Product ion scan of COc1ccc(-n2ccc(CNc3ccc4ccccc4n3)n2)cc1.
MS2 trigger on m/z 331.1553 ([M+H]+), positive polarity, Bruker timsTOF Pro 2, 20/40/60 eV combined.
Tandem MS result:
30-100%: 187.087. 5-30%: 129.058,143.061,144.068,156.069,171.056,172.063,331.156. 0-5%: 117.058,132.045,134.061,145.055,147.068,155.061,160.076.
